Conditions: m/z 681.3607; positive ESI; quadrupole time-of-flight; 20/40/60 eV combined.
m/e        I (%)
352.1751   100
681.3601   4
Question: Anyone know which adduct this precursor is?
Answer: [2M+Na]+
Question: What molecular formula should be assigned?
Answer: C17H23N5O2
Question: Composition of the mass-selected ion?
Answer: C34H46N10NaO4+
